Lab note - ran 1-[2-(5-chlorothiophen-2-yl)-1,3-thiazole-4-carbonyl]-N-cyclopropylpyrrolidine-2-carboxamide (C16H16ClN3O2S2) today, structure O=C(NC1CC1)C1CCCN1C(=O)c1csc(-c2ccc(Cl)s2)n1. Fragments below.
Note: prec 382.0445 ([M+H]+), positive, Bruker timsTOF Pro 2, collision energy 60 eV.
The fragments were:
142.9599,2 155.9676,100 164.9709,3[C7H3NS2+] 167.9677,2 172.9287,2 199.9397,24[C7H3ClNS2+] 227.9348,52[C8H3ClNOS2+] 245.9448,2
